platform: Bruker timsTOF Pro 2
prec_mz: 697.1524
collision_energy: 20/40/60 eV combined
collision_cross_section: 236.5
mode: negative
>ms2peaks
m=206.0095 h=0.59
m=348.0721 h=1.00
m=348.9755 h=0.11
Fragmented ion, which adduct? [2M-H]-
Neutral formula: C14H17F2NO5S
Can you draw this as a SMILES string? Cc1ccc(S(=O)(=O)NCC2(C(=O)O)CCOCC2)c(F)c1F
